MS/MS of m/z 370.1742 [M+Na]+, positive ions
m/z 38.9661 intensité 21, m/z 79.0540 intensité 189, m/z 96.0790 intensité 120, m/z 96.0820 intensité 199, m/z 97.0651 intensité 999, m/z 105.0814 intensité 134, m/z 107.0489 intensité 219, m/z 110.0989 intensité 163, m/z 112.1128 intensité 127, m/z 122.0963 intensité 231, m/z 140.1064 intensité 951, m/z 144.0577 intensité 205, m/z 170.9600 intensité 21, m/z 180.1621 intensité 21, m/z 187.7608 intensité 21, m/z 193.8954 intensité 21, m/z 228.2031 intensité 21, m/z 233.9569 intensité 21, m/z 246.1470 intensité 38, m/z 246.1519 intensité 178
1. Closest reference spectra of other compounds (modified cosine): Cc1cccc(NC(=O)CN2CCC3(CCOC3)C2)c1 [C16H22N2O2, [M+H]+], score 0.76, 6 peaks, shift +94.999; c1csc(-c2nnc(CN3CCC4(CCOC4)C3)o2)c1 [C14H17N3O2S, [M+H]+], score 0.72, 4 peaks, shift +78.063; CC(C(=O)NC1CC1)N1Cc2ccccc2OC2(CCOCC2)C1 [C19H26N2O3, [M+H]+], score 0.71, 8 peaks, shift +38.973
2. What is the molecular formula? C18H25N3O4
3. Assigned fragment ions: 122.0963 C8H12N+; 107.0489 C7H7O+; 97.0651 C6H9O+
4. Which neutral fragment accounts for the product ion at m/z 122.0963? C10H13N2NaO4
5. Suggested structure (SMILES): CNC(=O)NC(=O)C(C)N1Cc2ccccc2OC2(CCOCC2)C1
6. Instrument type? Bruker timsTOF Pro 2
7. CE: 60 eV
8. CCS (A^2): 189.3
